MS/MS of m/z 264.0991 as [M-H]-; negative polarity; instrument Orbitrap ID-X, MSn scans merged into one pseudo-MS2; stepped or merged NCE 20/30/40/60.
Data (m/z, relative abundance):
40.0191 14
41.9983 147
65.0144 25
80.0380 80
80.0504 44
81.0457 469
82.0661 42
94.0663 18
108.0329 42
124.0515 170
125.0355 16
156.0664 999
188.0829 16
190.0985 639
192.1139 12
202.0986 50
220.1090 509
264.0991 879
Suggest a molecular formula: C12H15N3O4
Any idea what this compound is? rac-(3aR,6aR)-5-(2-methyl-1H-imidazole-4-carbonyl)-hexahydro-1H-furo[3,4-c]pyrrole-3a-carboxylic acid
Molecular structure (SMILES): Cc1nc(C(=O)N2CC3COCC3(C(=O)O)C2)c[nH]1
